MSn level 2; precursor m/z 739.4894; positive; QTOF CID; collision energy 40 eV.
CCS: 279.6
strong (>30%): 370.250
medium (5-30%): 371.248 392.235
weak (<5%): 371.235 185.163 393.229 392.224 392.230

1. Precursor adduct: [2M+H]+
2. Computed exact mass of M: 369.2416
3. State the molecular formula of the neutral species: C22H31N3O2
4. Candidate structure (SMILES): C(C1CCOCC1)N1CCN(C(=O)CCc2c[nH]c3ccc(C)cc23)CC1
